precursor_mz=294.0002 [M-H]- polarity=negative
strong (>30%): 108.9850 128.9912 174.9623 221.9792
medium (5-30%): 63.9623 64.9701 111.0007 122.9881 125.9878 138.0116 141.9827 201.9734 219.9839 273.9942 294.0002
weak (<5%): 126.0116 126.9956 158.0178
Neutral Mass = 295.0081
Formula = C10H11ClFNO4S
Fragments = 273.9942 C10H9ClNO4S-; 221.9792 C7H6ClFNO2S-; 174.9623 C6H4ClO2S-; 128.9912 C6H3ClF-; 111.0007 C6H4Cl-; 108.9850 C6H2Cl-; 64.9701 HO2S-; 63.9623 O2S-
Smiles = CN(CCC(=O)O)S(=O)(=O)c1ccc(Cl)cc1F
Instrument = Orbitrap ID-X, MSn scans merged into one pseudo-MS2
Collision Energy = NCE 15/20/40/60 merged
